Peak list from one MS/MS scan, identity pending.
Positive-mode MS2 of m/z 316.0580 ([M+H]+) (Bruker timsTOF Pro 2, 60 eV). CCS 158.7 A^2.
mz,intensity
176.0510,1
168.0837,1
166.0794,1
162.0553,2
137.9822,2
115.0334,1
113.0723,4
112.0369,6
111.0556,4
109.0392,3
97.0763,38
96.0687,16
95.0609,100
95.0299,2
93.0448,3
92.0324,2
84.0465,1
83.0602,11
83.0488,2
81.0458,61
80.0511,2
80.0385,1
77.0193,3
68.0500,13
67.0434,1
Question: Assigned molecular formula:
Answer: C9H12F3N3O4S
Question: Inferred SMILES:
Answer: Cc1cnn(C)c1S(=O)(=O)NC(CC(F)(F)F)C(=O)O
Question: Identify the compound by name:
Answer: 2-(1,4-dimethyl-1H-pyrazole-5-sulfonamido)-4,4,4-trifluorobutanoic acid
